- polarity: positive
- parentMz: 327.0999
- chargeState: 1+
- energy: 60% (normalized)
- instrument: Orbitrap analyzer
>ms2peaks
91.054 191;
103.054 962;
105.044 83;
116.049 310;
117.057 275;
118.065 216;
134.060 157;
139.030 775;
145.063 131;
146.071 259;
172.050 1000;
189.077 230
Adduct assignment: [M+H]+. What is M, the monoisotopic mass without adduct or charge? 326.0934. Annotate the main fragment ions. 172.050 C9H6N3O+, 139.030 C8H8Cl+, 103.054 C8H7+. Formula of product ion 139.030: C8H8Cl+. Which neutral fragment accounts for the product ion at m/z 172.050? C8H10ClN. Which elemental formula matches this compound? C17H15ClN4O. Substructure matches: amide; benzene ring; pyridine; pyrazole; aryl chloride. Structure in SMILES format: CC(NC(=O)c1cn[nH]c1-c1cccnc1)c1ccc(Cl)cc1.
